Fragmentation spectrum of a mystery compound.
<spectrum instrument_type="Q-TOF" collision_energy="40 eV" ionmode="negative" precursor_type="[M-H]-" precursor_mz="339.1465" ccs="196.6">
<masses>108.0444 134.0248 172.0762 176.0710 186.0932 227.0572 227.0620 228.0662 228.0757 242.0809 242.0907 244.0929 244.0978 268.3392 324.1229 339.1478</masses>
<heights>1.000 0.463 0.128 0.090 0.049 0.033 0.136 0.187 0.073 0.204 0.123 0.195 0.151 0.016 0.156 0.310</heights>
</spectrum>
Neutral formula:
C18H20N4O3
Proposed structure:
Cc1oc(C)c(C(=O)Nc2cccc(OCCn3cncn3)c2)c1C
